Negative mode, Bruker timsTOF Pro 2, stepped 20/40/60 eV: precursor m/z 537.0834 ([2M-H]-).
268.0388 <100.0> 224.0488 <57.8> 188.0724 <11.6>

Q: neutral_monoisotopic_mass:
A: 269.0455
Q: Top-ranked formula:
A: C12H12ClNO4
Q: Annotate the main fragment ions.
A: 268.0388 C12H11ClNO4-, 224.0488 C11H11ClNO2-, 188.0724 C11H10NO2-
Q: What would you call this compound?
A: 2-chloro-5-(oxolane-3-amido)benzoic acid
Q: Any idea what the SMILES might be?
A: O=C(O)c1cc(NC(=O)C2CCOC2)ccc1Cl
